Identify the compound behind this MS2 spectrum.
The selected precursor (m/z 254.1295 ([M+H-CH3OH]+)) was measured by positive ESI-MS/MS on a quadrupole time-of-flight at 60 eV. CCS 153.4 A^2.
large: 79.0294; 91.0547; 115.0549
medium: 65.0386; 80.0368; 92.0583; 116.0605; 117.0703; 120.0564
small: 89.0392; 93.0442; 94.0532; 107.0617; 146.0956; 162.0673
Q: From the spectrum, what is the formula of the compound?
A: C16H19N3O2
Q: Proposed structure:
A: COCC(Cc1ccccc1)N(C)C(=O)c1cnccn1
